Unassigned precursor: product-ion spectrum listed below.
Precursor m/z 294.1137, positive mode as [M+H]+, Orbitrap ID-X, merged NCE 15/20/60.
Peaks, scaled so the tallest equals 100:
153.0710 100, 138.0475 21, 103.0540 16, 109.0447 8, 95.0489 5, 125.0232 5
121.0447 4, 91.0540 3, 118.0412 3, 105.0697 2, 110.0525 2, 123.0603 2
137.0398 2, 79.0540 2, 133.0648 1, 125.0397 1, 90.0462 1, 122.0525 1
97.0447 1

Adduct [M+H]+ -> M = 294.1137 - 1.0073 = 293.1064 Da
17 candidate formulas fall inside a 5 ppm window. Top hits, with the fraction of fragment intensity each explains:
C15H16FNO4 +0.3 ppm, 100%
C13H18F3NOS +1.0 ppm, 100%
C10H17ClFN5O2 +3.2 ppm, 87%
C12H17F2NO5 -3.6 ppm, 86%
C9H17FN5O3P +3.8 ppm, 100%
Fragment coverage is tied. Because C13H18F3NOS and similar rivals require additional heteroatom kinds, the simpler C15H16FNO4 is chosen (+0.3 ppm; RDBE 8).
Candidate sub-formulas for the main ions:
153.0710 C9H10FO+, loss of C6H7NO3
138.0475 C8H7FO+, loss of C7H10NO3
125.0232 C6H5O3+, loss of C9H12FNO
121.0447 C8H6F+, loss of C7H11NO4
109.0447 C7H6F+, loss of C8H11NO4; fluorobenzyl
103.0540 C8H7+, loss of C7H10FNO4
Putative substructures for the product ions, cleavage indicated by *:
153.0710 *C(C)c1ccc(OC)c(F)c1
125.0232 *Cc1ccc(C(=O)O)o1
121.0447 *c1ccc(C(*)C)cc1F
Candidate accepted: COc1ccc(C(C)NCc2ccc(C(=O)O)o2)cc1F, C15H16FNO4.
